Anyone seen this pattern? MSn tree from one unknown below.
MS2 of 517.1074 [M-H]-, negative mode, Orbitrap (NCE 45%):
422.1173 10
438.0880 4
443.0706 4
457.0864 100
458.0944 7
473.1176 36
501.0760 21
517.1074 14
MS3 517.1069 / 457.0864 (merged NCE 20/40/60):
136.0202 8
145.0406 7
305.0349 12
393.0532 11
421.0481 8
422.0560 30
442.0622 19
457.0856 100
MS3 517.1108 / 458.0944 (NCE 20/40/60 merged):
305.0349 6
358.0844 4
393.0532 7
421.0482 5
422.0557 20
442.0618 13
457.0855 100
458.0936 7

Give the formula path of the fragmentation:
C27H19ClFN4O4-, minus C2H4O2 gives C25H15ClFN4O2-
1. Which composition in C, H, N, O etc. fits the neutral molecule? C27H20ClFN4O4
2. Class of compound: Organoheterocyclic compounds > Benzazepines
3. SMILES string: COc1cc(Nc2ncc3c(n2)-c2ccc(Cl)cc2C(c2c(F)cccc2OC)=NC3)ccc1C(=O)O
4. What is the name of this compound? Alisertib
